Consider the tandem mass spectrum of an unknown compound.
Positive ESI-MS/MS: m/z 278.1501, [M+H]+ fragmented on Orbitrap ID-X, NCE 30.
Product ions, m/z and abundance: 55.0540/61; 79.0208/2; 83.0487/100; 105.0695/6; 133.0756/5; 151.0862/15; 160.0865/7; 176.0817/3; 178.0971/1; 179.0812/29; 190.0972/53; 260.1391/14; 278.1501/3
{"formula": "C14H19N3O3", "groups": "carboxylic acid, amide, secondary amine, pyridine", "smiles": "CCC(CNC(=O)c1ccc2c(n1)CNCC2)C(=O)O"}
